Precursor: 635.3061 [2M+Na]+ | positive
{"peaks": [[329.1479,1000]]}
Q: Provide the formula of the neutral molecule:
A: C16H22N2O4
Q: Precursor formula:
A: C32H44N4NaO8+
Q: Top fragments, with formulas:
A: 329.1479 C16H22N2NaO4+
Q: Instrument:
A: Bruker timsTOF Pro 2
Q: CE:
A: 40 eV
Q: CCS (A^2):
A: 239.5
